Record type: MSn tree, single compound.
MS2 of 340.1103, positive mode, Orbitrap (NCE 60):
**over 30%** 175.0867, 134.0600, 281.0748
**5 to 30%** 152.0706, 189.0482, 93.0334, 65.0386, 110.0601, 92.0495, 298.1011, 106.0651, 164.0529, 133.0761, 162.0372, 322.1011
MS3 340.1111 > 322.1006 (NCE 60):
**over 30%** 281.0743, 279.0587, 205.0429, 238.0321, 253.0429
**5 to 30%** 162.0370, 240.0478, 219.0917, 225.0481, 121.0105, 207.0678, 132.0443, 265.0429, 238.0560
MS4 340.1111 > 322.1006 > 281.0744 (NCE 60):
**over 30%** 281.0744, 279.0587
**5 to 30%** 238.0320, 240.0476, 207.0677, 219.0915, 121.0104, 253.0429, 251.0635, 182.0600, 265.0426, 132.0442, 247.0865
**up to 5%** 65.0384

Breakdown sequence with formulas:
C18H18N3O2S+ -(H2O)-> C18H16N3OS+ -(C2H3N)-> C16H13N2OS+
Which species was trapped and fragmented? [M+H]+
Q: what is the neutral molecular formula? C18H17N3O2S
Can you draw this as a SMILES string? CC(=O)Nc1cccc(Oc2nc(C)nc3sc4c(c23)CCC4)c1
